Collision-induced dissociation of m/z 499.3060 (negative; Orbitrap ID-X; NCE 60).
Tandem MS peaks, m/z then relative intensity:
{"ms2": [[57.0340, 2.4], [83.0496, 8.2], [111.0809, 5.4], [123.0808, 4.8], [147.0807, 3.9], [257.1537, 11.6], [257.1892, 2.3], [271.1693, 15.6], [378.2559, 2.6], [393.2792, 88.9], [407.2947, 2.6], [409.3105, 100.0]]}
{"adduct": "[M+HCOO]-", "precursor_ion": "C30H43O6-", "formula": "C29H42O4", "class": "Lipids and lipid-like molecules > Steroids and steroid derivatives", "np_class": "Terpenoids; Steroids; Ergostane steroids", "groups": "carboxylic acid; ketone; steroid-type tetracycle", "name": "Antcin A", "smiles": "C=C(CCC(C)C1CCC2C3=C(C(=O)CC21C)C1(C)CCC(=O)C(C)C1CC3)C(C)C(=O)O"}
